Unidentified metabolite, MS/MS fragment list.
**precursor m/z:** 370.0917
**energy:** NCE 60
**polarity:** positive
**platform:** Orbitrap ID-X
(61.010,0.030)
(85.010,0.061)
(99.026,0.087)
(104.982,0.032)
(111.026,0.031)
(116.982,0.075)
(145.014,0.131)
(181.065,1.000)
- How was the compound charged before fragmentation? [M+H-H2O]+
- What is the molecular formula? C20H21NO3S2
- Structure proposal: O=C(NCC1(O)CSCCSC1)C1c2ccccc2Oc2ccccc21
